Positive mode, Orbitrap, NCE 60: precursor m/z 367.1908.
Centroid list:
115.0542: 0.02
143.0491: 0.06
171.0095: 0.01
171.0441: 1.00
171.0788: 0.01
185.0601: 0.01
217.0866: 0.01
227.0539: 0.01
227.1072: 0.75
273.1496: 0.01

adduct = [M+H]+
formula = C23H26O4
smiles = O=C1CC(C)(C)CC2=C1C(C1C(=O)CC(C)(C)CC1=O)c1ccccc1O2
